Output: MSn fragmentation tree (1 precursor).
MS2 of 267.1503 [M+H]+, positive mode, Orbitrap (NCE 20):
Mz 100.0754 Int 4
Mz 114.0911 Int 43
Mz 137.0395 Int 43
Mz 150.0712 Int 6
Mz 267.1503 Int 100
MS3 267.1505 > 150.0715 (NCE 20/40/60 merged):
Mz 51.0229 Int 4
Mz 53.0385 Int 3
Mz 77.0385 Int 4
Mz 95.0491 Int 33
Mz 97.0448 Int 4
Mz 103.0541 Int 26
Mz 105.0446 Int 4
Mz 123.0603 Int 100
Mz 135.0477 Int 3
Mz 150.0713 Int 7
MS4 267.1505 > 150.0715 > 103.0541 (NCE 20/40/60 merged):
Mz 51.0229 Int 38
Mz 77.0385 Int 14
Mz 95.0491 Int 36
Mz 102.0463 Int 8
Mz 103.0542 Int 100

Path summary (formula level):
C14H20FN2O2+ -(C5H11NO2)-> C9H9FN+ -(CH2FN)-> C8H7+
- Formula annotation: C14H19FN2O2
- Structure, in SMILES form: Cc1cc(C(=O)NCC2CN(C)CCO2)ccc1F
